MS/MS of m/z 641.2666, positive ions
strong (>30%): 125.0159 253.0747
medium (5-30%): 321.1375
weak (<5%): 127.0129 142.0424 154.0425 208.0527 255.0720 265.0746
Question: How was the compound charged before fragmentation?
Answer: [2M+H]+
Question: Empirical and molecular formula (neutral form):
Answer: C17H21ClN2O2
Question: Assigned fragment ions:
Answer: 253.0747 C12H14ClN2O2+, 125.0159 C7H6Cl+
Question: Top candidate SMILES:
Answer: CC(C)=CCN(Cc1ccc(Cl)cc1)C(=O)C1CCC(=O)N1
Question: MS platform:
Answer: Bruker timsTOF Pro 2
Question: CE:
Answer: 40 eV
Question: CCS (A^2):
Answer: 248.4
